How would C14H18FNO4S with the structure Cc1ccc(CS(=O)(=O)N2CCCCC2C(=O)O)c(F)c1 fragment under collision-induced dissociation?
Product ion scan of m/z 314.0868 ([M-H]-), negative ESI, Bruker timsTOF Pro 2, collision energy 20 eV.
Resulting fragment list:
123.0614 27
128.0714 872
187.0233 357
230.1186 24
270.0953 72
314.0865 999
